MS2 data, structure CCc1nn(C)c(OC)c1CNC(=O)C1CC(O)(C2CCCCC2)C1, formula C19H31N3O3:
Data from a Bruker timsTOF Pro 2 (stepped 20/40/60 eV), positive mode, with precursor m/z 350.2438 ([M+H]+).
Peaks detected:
123.056=6 <C6H7N2O+>, 137.071=4 <C7H9N2O+>, 138.079=12 <C7H10N2O+>, 141.103=27 <C7H13N2O+>, 153.103=100 <C8H13N2O+>, 350.245=12 <C19H32N3O3+>
